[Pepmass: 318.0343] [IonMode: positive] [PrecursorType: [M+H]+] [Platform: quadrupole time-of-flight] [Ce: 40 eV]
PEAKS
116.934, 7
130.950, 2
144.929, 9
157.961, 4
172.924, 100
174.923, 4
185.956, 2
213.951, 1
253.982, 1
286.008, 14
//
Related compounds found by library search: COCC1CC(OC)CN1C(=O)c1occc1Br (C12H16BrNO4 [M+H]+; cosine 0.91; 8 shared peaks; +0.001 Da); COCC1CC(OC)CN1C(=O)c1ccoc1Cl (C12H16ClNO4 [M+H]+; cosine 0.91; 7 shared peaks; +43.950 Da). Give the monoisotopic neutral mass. 317.0263. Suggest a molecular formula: C12H16BrNO4. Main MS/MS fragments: 286.008 C11H13BrNO3+; 172.924 C5H2BrO2+; 157.961 C5H5BrN+; 144.929 C4H2BrO+; 116.934 C3H2Br+. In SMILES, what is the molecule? COCC1CC(OC)CN1C(=O)c1coc(Br)c1.
